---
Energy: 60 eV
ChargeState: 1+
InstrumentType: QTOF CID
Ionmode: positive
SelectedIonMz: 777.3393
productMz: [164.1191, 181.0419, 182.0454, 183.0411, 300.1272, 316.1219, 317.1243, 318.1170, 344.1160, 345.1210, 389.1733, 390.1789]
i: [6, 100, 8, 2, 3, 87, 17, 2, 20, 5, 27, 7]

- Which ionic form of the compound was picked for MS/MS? [2M+H]+
- What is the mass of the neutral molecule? 388.1666
- Molecular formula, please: C20H25ClN4O2
- Exercise: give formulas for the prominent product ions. 344.1160 C18H19ClN3O2+, 316.1219 C17H19ClN3O+, 181.0419 C10H10ClO+
- How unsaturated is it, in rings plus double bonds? 10
- Compound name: 5-[3-chloro-4-(propan-2-yl)benzoyl]-N,N,1-trimethyl-1H,4H,5H,6H,7H-pyrazolo[4,3-c]pyridine-4-carboxamide
- Report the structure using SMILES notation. CC(C)c1ccc(C(=O)N2CCc3c(cnn3C)C2C(=O)N(C)C)cc1Cl
